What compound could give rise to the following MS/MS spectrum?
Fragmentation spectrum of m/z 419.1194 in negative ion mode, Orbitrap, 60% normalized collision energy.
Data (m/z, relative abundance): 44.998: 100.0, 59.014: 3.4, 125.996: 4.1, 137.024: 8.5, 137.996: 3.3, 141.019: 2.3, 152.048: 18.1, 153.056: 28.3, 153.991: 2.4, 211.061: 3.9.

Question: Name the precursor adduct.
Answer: [M+HCOO]-
Question: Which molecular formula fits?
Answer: C16H22O10
Question: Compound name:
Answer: C16H22O10
Question: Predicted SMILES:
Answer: COc1cc(C(=O)OC2OC(CO)C(O)C(O)C2O)cc(OC)c1OC
